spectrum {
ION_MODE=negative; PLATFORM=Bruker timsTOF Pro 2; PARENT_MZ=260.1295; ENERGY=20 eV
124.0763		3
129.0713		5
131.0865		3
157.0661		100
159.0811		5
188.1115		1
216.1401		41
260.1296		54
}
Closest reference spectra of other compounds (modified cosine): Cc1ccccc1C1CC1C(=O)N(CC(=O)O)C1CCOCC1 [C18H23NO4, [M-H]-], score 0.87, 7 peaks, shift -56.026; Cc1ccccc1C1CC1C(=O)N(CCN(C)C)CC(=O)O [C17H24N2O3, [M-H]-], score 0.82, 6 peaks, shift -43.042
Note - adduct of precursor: [M-H]-
Possible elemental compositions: C15H19NO3 (+1.1 ppm), C12H20FNO4 (-3.3 ppm), C10H20ClN5O (+4.4 ppm), C13H16FN5 (-8.4 ppm); 9 CHNOPSFCl formulas within 10 ppm
Molecular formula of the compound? C15H19NO3
Note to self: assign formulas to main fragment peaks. 216.1401 C14H18NO-; 159.0811 C11H11O-; 157.0661 C11H9O-
Observed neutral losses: CO2 (carbon dioxide) to 216.1401
Note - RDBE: 7
Report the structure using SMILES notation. CCN(CC(=O)O)C(=O)C1CC1c1ccccc1C
